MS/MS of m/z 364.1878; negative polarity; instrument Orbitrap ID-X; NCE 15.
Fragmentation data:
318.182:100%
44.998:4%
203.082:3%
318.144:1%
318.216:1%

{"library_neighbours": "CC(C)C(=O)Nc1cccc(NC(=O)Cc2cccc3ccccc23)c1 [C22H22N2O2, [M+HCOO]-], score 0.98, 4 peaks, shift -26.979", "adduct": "[M+HCOO]-", "formula": "C17H25N3O3", "precursor_ion": "C18H26N3O5-", "smiles": "C1CN(C(=O)Nc2cccc(C(=O)NCCC)c2)CC(C)CO1"}
